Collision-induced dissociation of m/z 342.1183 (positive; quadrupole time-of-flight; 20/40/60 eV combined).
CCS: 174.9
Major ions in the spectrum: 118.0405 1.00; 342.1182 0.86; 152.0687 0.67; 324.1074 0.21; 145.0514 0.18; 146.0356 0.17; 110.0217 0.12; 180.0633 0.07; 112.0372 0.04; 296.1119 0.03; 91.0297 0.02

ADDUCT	[M+H]+
NEUTRAL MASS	341.1100
FRAGMENTS	324.1074 C14H13F3N5O+; 152.0687 C6H9F3N+; 145.0514 C7H5N4+; 118.0405 C6H4N3+; 110.0217 C3H3F3N+
FORMULA	C14H14F3N5O2
RDBE	9
GROUPS	amide, lactam, pyridine, imidazole, trifluoromethyl
SMILES	O=C(NC1CCCN(CC(F)(F)F)C1=O)c1ccc2nc[nH]c2n1
NAME	N-[2-oxo-1-(2,2,2-trifluoroethyl)piperidin-3-yl]-3H-imidazo[4,5-b]pyridine-5-carboxamide
